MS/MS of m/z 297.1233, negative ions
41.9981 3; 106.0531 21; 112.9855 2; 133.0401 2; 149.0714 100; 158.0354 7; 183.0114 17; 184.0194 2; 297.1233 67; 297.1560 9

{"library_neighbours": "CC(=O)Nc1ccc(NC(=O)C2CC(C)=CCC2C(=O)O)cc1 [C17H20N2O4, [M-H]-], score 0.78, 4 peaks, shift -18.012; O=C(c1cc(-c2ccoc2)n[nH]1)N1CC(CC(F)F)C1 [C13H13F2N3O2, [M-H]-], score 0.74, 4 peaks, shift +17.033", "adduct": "[M-H]-", "candidate_formulas": "C12H27ClN2S2 (+0.5 ppm), C17H18N2O3 (-3.9 ppm), C10H23N2O6P (+4.0 ppm), C8H20FN6O3P (-4.3 ppm), C15H17F3N2O (+4.3 ppm); 17 CHNOPSFCl formulas within 5 ppm", "formula": "C17H18N2O3", "diagnostic_ions": "41.9981 = cyanate", "smiles": "O=C(C)Nc1ccc(NC(=O)COCc2ccccc2)cc1", "instrument": "Orbitrap ID-X", "collision_energy": "merged NCE 20/45/60"}
